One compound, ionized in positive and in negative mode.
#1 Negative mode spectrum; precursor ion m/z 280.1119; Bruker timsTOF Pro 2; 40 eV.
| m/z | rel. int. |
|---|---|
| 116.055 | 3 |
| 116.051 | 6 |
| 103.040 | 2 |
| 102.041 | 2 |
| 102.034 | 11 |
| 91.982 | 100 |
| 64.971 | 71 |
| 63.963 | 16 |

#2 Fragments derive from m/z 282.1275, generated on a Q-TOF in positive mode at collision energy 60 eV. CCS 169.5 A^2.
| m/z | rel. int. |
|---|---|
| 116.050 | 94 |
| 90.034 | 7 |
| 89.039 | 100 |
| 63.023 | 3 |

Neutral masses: 281.1192 from 280.1119 as [M-H]-; 281.1202 from 282.1275 as [M+H]+.
{"formula": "C13H19N3O2S", "fragments": "from the [M+H]+ precursor, 116.050 C8H6N+, 89.039 C7H5+", "smiles": "C(CC)C(N)CNS(=O)(=O)Cc1cccc(C#N)c1", "name": "N-(2-aminopentyl)-1-(3-cyanophenyl)methanesulfonamide"}
